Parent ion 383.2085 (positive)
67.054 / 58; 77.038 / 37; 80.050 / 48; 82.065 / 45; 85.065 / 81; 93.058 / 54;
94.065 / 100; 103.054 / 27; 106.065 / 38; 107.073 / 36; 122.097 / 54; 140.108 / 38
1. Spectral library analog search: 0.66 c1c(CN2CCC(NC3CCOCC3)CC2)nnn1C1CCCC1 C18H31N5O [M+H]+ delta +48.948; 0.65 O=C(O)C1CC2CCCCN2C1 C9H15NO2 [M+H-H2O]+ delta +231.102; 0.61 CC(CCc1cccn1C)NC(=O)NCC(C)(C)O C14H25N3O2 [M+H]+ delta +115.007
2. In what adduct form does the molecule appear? [M+H]+
3. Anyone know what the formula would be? C21H26N4O3
4. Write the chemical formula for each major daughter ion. 122.097 C8H12N+, 106.065 C7H8N+, 94.065 C6H8N+, 93.058 C6H7N+, 85.065 C5H9O+, 82.065 C5H8N+, 80.050 C5H6N+, 67.054 C5H7+
5. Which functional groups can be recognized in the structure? urea, benzene ring, alkyne
6. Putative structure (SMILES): c1cc(-c2nc(CC)no2)ccc1CCNC(=O)N(CC#C)CC1CCCO1
7. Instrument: Bruker timsTOF Pro 2
8. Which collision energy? 60 eV
9. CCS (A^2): 190.8
